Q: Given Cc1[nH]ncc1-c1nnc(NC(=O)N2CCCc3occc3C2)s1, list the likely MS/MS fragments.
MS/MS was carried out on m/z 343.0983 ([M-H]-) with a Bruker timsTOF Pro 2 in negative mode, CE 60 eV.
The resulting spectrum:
low abundance, ≤ 5 %: [134.0598]
less abundant, 5–30 %: [106.0413, 136.0761]
abundant, > 30 %: [204.0779]
CCS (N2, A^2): 188.6
